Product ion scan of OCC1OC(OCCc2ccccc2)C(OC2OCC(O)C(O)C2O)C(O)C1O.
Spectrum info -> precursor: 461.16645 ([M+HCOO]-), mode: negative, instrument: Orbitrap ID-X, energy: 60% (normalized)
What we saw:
dominant at m/z 59.01347 [C2H3O2-],71.01350 [C3H3O2-],89.02408 [C3H5O3-].
intermediate at m/z 44.99783 [CHO2-],73.02914 [C3H5O2-],85.02917 [C4H5O2-],101.02409 [C4H5O3-],113.02414 [C5H5O3-],131.03467 [C5H7O4-].
minor at m/z 83.01346 [C4H3O2-],99.00843 [C4H3O3-].
